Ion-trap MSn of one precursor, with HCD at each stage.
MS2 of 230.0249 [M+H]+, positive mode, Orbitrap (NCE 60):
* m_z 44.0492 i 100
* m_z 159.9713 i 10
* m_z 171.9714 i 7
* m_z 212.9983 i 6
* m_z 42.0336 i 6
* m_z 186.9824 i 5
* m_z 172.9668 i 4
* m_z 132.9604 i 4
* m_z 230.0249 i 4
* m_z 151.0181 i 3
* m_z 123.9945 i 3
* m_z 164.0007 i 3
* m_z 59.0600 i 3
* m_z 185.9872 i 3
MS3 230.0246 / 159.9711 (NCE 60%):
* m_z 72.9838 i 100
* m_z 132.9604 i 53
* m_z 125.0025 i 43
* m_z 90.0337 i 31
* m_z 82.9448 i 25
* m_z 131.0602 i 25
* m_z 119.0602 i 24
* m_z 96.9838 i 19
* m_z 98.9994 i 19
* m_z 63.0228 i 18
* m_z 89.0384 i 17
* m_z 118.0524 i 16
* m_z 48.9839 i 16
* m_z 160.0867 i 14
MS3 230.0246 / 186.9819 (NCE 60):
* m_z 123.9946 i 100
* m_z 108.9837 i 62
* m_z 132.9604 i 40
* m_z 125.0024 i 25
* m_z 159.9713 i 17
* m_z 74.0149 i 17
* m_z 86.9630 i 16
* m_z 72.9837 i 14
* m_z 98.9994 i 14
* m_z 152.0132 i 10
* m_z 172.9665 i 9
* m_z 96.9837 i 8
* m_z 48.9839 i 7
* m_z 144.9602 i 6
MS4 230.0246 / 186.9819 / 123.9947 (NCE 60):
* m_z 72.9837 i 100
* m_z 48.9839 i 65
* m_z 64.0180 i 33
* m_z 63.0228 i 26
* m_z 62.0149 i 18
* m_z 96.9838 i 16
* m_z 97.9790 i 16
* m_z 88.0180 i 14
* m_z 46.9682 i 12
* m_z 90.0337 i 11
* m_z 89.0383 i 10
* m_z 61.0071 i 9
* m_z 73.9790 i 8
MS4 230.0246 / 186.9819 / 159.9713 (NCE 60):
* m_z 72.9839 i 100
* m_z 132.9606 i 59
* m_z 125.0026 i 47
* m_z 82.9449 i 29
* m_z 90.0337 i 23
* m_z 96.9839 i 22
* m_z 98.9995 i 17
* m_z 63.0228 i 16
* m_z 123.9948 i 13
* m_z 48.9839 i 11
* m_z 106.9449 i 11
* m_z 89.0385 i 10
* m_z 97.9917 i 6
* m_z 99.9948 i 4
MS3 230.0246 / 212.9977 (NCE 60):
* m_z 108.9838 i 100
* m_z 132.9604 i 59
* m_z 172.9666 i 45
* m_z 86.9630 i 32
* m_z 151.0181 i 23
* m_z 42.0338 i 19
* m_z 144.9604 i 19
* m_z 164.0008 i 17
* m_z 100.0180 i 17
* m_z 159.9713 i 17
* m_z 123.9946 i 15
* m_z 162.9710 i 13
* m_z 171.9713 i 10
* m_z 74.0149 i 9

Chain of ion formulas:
C9H10Cl2N3+, minus C3H6N2 gives C6H4Cl2N+
C9H10Cl2N3+, minus C2H5N gives C7H5Cl2N2+, minus CH2ClN gives C6H3ClN+
C9H10Cl2N3+, minus C2H5N gives C7H5Cl2N2+, minus CHN gives C6H4Cl2N+
C9H10Cl2N3+, minus H3N gives C9H7Cl2N2+
Q: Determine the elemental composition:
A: C9H9Cl2N3
Q: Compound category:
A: Halobenzenes
Q: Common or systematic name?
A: clonidine
Q: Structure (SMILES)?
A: Clc1cccc(Cl)c1NC1=NCCN1
